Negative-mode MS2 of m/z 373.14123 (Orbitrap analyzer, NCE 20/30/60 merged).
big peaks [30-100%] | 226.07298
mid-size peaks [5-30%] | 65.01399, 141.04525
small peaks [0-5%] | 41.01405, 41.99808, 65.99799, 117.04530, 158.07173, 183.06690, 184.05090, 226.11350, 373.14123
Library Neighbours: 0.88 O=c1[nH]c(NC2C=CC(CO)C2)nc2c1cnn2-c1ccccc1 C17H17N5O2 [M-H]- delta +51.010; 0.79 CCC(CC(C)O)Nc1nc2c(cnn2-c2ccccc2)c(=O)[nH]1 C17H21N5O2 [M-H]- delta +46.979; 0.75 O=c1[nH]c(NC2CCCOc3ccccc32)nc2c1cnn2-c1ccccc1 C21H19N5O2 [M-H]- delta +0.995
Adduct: [M-H]-
Formula: C20H18N6O2
Fragments: 226.07298 C11H8N5O-, 183.06690 C10H7N4-, 65.99799 C3NO-, 65.01399 C3HN2-
Smiles: NC(=O)CC(Nc1nc2c(cnn2-c2ccccc2)c(=O)[nH]1)c1ccccc1
